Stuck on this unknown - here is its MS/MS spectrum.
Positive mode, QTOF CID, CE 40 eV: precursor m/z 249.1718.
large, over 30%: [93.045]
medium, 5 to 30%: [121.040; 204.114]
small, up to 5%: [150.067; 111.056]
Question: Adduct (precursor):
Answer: [M+H]+
Question: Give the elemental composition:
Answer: C13H20N4O
Question: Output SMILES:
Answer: CN(C)C1CCCN(C(=O)c2cccc(N)n2)C1
